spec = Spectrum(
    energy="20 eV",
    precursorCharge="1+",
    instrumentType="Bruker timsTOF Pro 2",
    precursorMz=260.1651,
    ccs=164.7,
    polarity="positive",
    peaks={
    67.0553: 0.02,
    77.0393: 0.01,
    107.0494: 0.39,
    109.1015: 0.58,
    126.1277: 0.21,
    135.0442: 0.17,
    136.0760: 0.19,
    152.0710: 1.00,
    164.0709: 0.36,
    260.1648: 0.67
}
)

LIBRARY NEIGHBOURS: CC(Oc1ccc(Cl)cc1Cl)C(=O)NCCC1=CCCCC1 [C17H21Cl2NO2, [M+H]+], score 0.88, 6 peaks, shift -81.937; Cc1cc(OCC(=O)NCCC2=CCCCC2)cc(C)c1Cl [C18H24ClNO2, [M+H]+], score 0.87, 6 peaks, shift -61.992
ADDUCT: [M+H-H2O]+
FORMULA: C16H23NO3
FRAGMENTS: 152.0710 C8H10NO2+, 109.1015 C8H13+, 107.0494 C7H7O+
SMILES: CC(O)(CNC(=O)Cc1cccc(O)c1)C1CCCC1
NAME: N-(2-cyclopentyl-2-hydroxypropyl)-2-(3-hydroxyphenyl)acetamide
